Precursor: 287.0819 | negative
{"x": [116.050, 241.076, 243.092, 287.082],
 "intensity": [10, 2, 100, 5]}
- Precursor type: [M-H]-
- Monoisotopic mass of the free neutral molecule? 288.0899
- Formulas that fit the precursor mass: C10H16N4O4S (-0.2 ppm), C10H22ClO5P (-0.6 ppm), C18H12N2O2 (-2.4 ppm), C12H17ClF4O (-4.3 ppm), C11H12N8S (-4.8 ppm); 24 CHNOPSFCl formulas within 5 ppm
- Neutral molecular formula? C18H12N2O2
- Annotate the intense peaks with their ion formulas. 243.092 C17H11N2-; 116.050 C8H6N-
- Class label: Quinoline carboxylic acids
- Structure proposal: O=C(O)c1cc(-c2c[nH]c3ccccc23)nc2ccccc12
- Instrument: Orbitrap ID-X, MSn scans merged into one pseudo-MS2
- CE: NCE 15/20/40/60 merged
